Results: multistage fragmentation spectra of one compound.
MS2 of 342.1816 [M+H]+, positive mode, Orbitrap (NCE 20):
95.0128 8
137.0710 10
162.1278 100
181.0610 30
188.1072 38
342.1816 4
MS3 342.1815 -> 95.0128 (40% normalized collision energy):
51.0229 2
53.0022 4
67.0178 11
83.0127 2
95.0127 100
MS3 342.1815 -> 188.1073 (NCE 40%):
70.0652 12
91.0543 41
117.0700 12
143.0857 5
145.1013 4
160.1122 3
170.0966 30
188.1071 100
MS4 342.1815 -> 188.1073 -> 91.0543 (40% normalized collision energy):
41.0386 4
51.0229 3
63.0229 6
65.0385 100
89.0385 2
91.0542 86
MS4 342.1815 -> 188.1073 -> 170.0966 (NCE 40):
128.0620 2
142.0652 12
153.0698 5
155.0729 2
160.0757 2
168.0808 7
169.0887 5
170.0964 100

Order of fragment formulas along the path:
C19H24N3O3+ -(C14H21N3O)-> C5H3O2+
C19H24N3O3+ -(C7H10N2O2)-> C12H14NO+ -(C5H7NO)-> C7H7+
C19H24N3O3+ -(C7H10N2O2)-> C12H14NO+ -(H2O)-> C12H12N+
formula: C19H23N3O3
smiles: O=C(NCCNC(=O)N1CCCC1Cc1ccccc1)c1ccco1
name: 2-benzyl-N-{2-[(furan-2-yl)formamido]ethyl}pyrrolidine-1-carboxamide
